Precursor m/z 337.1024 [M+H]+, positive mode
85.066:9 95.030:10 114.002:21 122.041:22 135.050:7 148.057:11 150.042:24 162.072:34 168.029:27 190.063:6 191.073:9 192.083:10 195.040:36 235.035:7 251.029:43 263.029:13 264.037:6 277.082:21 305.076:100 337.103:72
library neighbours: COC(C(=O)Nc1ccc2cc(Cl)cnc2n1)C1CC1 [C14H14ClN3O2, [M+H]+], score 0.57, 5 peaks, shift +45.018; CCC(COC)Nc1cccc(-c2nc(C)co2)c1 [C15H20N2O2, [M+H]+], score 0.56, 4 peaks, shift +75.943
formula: C16H17FN2O3S
fragments: 305.076 C15H14FN2O2S+; 251.029 C11H8FN2O2S+; 195.040 C9H8FN2S+
smiles: COC(C(=O)Nc1ccc(Oc2nc(C)cs2)c(F)c1)C1CC1
name: 2-cyclopropyl-N-{3-fluoro-4-[(4-methyl-1,3-thiazol-2-yl)oxy]phenyl}-2-methoxyacetamide
instrument: Bruker timsTOF Pro 2
collision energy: 20/40/60 eV combined
ccs: 184.5
